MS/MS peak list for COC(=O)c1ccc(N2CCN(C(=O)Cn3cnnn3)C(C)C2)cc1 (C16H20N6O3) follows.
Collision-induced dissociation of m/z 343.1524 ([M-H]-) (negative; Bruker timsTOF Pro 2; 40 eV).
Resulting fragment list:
(104.0507,0.07) <C7H6N->
(105.0592,0.21) <C7H7N->
(131.0758,0.04) <C9H9N->
(148.0395,0.04) <C8H6NO2->
(149.0489,0.14)
(149.0692,0.04)
(161.0447,0.03)
(164.0717,1.00) <C9H10NO2->
(176.0712,0.09) <C10H10NO2->
(178.0956,0.08)
(190.0860,0.18) <C11H12NO2->
(233.1281,0.08) <C13H17N2O2->
